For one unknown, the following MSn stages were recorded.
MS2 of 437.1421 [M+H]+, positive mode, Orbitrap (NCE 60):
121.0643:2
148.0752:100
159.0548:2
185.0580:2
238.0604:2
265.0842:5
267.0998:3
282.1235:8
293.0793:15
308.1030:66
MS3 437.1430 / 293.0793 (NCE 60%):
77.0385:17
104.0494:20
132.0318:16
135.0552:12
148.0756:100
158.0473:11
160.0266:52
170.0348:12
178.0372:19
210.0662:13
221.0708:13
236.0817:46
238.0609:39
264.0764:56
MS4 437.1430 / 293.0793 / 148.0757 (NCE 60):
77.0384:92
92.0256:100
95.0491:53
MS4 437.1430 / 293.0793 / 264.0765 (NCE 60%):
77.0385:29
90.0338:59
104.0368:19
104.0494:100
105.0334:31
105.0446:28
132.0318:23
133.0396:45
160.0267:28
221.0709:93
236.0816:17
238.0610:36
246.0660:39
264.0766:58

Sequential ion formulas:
C23H19F2N4O3+, minus C7H8F2N gives C16H11N3O3+, minus CHO gives C15H10N3O2+
Question: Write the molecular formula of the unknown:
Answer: C23H18F2N4O3
Question: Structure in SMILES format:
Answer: c1cc(NC(=O)Nc2cc(F)ccc2F)cc2c(=O)n(-c3ccc(OC)cc3)c(C)nc12
